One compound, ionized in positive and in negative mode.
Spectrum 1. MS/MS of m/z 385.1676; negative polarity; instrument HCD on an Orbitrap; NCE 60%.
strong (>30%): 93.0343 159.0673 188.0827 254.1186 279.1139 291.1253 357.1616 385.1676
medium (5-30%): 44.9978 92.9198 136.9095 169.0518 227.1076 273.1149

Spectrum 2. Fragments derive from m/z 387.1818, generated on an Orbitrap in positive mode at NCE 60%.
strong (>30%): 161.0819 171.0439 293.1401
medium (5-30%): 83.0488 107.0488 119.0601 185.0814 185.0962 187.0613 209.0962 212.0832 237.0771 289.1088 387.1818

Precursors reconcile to 386.1749 from 385.1676 as [M-H]-; 386.1745 from 387.1818 as [M+H]+.
{"formula": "C23H22N4O2", "fragments": "from the [M+H]+ precursor, 293.1401 C17H17N4O+, 237.0771 C13H9N4O+, 171.0439 C11H7O2+, 161.0819 C8H9N4+, 83.0488 C5H7O+", "smiles": "CC1(C)CC(=O)C2=C(C1)Nc1nc(-c3ccccc3)nn1C2c1cccc(O)c1"}
